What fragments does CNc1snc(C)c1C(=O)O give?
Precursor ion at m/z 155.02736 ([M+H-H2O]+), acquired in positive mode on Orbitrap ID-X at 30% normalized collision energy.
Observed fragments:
strong (>30%): 42.03365 44.97915 74.00550 114.00040 128.01601 155.02690
medium (5-30%): 76.02108 82.02839 84.97384 86.00548 100.02122
